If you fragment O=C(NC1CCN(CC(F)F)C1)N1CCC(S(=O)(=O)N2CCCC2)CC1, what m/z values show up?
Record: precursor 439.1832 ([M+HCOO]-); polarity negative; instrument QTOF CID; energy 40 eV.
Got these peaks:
Abundant [30-100%] | 134.0272
Less abundant [5-30%] | 148.0428, 373.1715, 393.1777
Low abundance [0-5%] | 64.9712, 146.0273, 217.1020
